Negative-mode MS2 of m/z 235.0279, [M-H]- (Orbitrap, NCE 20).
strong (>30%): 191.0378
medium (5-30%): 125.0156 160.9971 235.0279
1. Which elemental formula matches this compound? C11H9ClN2O2
2. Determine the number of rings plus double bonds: 8
3. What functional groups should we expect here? carboxylic acid, benzene ring, pyrazole, aryl chloride
4. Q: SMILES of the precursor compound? O=C(O)c1cnn(Cc2cccc(Cl)c2)c1
